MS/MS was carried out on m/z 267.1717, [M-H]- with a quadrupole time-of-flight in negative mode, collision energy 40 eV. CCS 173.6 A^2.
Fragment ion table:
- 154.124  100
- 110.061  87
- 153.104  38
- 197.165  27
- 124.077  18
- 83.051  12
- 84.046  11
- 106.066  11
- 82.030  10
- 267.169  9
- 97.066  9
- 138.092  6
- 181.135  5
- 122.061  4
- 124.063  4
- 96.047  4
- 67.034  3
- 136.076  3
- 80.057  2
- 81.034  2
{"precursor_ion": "C14H23N2O3-", "formula": "C14H24N2O3", "smiles": "CCC(C)(C)N1CCN(C(=O)C2CC2C(=O)O)CC1"}
